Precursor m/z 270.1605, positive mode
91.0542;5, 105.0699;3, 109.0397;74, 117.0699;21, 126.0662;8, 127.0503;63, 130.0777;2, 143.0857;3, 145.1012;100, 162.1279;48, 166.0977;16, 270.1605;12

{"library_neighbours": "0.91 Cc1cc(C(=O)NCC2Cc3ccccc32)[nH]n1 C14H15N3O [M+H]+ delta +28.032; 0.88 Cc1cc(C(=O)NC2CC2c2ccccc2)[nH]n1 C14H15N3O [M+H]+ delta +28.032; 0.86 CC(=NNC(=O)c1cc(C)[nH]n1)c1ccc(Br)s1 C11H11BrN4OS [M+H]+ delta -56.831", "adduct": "[M+H]+", "neutral_mass": "269.1528", "formula": "C16H19N3O", "groups": "amide, benzene ring, pyrazole", "smiles": "n1[nH]c(C)cc1C(=O)N1Cc2ccccc2CC1CC", "instrument": "Orbitrap ID-X", "collision_energy": "NCE 30"}
